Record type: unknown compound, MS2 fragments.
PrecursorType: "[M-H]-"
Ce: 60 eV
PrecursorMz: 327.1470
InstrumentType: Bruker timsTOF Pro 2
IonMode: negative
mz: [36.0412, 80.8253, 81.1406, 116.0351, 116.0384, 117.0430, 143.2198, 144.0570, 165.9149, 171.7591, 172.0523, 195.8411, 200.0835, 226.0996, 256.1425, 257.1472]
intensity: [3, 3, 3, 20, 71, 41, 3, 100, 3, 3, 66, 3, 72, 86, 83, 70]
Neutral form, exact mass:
328.1535
Peak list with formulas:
226.0996 C13H12N3O-; 200.0835 C11H10N3O-; 172.0523 C9H6N3O-; 144.0570 C8H6N3-
m/z 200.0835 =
C11H10N3O-
Which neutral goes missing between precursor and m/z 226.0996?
C4H7NO2
What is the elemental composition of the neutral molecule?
C17H20N4O3
Structural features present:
carboxylic acid, amide, benzene ring, piperidine
Structure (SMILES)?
n1(-c2cccc(C(=O)N3CCCC(CCC(=O)O)C3)c2)cncn1
